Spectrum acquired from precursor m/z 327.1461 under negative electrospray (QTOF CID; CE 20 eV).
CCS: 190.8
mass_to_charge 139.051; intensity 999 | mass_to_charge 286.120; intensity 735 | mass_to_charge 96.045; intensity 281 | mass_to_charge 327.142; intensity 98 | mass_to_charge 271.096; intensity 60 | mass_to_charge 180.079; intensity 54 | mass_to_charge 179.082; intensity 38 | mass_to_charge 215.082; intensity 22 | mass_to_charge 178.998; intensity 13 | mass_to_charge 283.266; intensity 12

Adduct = [M-H]-
Neutral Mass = 328.1535
Formula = C17H20N4O3
Rdbe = 10
Smiles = N(C(=O)NC1CCOC1c1ccncc1)c1c(C)noc1C1CC1
Name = rac-3-(5-cyclopropyl-3-methyl-1,2-oxazol-4-yl)-1-[(2R,3S)-2-(pyridin-4-yl)oxolan-3-yl]urea
